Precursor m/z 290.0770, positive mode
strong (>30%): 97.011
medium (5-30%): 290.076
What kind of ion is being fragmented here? [M+H]+. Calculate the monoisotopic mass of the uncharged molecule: 289.0685. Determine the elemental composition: C14H12FN3OS. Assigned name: 5-[(4-fluorophenyl)methyl]-N-[(thiophen-3-yl)methyl]-1,3,4-oxadiazol-2-amine. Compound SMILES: Fc1ccc(Cc2nnc(NCc3ccsc3)o2)cc1. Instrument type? Bruker timsTOF Pro 2. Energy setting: 20/40/60 eV combined.
